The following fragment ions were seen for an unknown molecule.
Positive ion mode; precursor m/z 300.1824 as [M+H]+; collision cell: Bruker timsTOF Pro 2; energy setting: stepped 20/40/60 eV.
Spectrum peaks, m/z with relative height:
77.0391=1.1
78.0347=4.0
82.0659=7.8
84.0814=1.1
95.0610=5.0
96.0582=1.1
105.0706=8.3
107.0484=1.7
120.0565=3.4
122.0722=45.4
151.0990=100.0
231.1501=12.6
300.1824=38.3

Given [M+H]+, one obtains M = 300.1824 - 1.0073 = 299.1751 Da.
Candidates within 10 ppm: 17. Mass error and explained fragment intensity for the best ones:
C16H21N5O +1.7 ppm, 100%
C13H22FN5O2 -2.1 ppm, 100%
C14H26N3O2P -3.8 ppm, 100%
C15H26ClN3O -4.4 ppm, 92%
C13H25N5OS -9.6 ppm, 100%
Tie-break: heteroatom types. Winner C16H21N5O (+1.7 ppm, RDBE 9); runner-up C13H22FN5O2 needs more element kinds.
Observed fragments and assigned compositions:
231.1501 C14H19N2O+, loss of C2H3N3
151.0990 C7H11N4+, loss of C9H11NO
122.0722 C6H8N3+, loss of C10H14N2O
105.0706 C8H9+, loss of C8H13N5O
95.0610 C5H7N2+, loss of C11H15N3O
82.0659 C5H8N+, loss of C11H14N4O
78.0347 C5H4N+, loss of C11H18N4O
This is N-[(3-methylphenyl)methyl]-2-[2-(4H-1,2,4-triazol-3-yl)pyrrolidin-1-yl]acetamide (C16H21N5O): Cc1cccc(CNC(=O)CN2CCCC2c2nnc[nH]2)c1
Note: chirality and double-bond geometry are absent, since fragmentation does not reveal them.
